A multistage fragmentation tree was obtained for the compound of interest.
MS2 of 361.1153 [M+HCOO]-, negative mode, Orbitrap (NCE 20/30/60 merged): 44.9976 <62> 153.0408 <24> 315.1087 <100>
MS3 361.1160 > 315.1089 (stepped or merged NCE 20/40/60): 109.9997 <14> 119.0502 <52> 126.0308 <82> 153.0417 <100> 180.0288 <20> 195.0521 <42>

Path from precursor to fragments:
C16H17N4O6- -(CH2O2)-> C15H15N4O4-
What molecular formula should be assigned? C15H16N4O4. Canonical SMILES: c1(C(C)=O)ccc(C(=O)NCc2nc(OC)nc(OC)n2)cc1.
